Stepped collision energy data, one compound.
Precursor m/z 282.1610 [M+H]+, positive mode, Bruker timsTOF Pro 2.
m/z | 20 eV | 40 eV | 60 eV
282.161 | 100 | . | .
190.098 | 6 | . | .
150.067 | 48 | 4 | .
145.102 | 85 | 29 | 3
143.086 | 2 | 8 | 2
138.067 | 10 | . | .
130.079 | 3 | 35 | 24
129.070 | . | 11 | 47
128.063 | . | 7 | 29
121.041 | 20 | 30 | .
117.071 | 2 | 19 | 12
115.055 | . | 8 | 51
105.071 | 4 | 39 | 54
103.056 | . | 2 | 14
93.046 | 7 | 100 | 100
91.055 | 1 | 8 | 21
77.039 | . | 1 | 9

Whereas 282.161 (C17H20N3O+) is the most intense fragment under gentle conditions, 93.046 (C5H5N2+) prevails under harsh ones.
Identify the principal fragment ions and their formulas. 150.067 C7H8N3O+, 145.102 C11H13+, 138.067 C6H8N3O+, 130.079 C10H10+, 129.070 C10H9+, 128.063 C10H8+, 121.041 C6H5N2O+, 117.071 C9H9+
Chemical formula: C17H19N3O
Structure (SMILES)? Cc1cnc(C(=O)N2CCC(c3ccccc3C)C2)cn1
Molecule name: 2-methyl-5-[3-(2-methylphenyl)pyrrolidine-1-carbonyl]pyrazine
